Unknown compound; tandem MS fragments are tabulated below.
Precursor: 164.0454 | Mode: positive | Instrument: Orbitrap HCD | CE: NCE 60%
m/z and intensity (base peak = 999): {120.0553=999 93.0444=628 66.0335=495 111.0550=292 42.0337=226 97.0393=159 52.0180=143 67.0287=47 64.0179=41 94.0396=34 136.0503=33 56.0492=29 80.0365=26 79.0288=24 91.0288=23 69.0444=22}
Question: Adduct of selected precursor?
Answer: [M+H]+
Question: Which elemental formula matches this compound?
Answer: C7H5N3O2
Question: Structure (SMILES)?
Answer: O=C(O)c1nccn2ccnc12
